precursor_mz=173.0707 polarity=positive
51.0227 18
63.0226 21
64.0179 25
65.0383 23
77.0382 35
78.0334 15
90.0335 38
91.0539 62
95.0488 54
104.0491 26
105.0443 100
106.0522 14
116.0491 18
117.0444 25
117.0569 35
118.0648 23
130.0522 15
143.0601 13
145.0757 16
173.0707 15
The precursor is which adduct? [M+H-H2O]+
Candidate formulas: C10H10N2O2 (-1.3 ppm), C5H11ClN6 (+3.2 ppm)
Best-fit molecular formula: C10H10N2O2
Structure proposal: Cc1cc(C)n2ccc(C(=O)O)c2n1
MS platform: Orbitrap ID-X
Which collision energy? NCE 60
